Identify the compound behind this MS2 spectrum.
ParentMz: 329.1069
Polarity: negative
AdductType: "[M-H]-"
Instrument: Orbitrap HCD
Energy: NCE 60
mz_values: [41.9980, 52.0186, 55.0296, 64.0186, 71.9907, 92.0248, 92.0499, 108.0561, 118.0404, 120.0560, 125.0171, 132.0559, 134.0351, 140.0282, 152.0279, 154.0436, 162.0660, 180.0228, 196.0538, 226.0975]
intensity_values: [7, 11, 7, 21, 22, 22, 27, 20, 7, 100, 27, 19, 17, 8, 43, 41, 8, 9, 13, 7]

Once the [M-H]- adduct is accounted for, M = 329.1069 + 1.0073 = 330.1142 Da.
We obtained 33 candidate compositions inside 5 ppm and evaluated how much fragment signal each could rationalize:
C11H19ClN8S 0.0 ppm, 93%
C13H16F2N4O4 +0.7 ppm, 87%
C9H15FN10OS +2.0 ppm, 100%
C16H18N4O2S -2.6 ppm, 100%
Coverage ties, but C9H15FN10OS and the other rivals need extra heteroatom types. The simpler C16H18N4O2S is right (-2.6 ppm; RDBE 10).
The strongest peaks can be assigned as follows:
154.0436 C6H8N3S-, loss of C10H9NO2
152.0279 C6H6N3S-, loss of C10H11NO2
125.0171 C5H5N2S-, loss of C11H12N2O2
120.0560 C6H6N3-, loss of C10H11NO2S
92.0248 C4H2N3-, loss of C12H15NO2S
Pieces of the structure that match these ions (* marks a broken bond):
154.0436 *Cn1nc2c(c1N*)CSC2
152.0279 *Cn1nc2c(c1N*)CSC2
125.0171 *c1c2c(nn1*)CSC2
These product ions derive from CC(=O)Nc1c2c(nn1CC(=O)NCc1ccccc1)CSC2, molecular formula C16H18N4O2S.
